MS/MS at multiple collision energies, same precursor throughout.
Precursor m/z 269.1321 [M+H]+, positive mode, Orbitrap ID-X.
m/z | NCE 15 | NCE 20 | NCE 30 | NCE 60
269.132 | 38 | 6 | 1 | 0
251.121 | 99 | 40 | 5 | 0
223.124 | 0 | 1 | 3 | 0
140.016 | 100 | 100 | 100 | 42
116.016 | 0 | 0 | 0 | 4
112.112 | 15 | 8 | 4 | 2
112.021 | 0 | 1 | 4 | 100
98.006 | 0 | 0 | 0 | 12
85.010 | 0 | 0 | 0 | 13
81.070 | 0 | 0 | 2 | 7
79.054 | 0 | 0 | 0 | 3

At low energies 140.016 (C6H6NOS+) dominates the spectrum; 112.021 (C5H6NS+) does so at high energies.
Formula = C13H20N2O2S
Smiles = C1CCC(O)(CN(C)C(=O)CCc2cscn2)C1
